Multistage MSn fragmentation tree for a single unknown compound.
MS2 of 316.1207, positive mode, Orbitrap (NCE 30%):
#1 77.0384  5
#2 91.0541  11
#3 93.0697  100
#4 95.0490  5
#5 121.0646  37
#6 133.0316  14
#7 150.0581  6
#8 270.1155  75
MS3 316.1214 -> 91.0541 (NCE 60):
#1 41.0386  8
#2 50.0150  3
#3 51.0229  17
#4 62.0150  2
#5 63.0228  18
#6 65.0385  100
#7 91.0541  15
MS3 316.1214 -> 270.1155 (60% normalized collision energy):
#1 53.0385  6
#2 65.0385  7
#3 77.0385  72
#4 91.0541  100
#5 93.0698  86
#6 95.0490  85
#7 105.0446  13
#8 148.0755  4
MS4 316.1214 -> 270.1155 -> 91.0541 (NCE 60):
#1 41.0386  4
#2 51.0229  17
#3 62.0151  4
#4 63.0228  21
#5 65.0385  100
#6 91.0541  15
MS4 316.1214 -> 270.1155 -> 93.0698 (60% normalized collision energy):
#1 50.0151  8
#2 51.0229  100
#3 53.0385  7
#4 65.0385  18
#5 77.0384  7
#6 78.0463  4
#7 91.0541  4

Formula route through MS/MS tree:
C14H22NO5S+ -(C7H15NO5S)-> C7H7+
C14H22NO5S+ -(CH2O2)-> C13H20NO3S+ -(C6H13NO3S)-> C7H7+
C14H22NO5S+ -(CH2O2)-> C13H20NO3S+ -(C6H11NO3S)-> C7H9+
{"adduct": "[M+H]+", "formula": "C14H21NO5S", "smiles": "O=C(O)C1(C(=O)NCC2CCS(=O)(=O)C2)CC2(CCC2)C1", "name": "2-{[(1,1-dioxo-1lambda6-thiolan-3-yl)methyl]carbamoyl}spiro[3.3]heptane-2-carboxylic acid"}
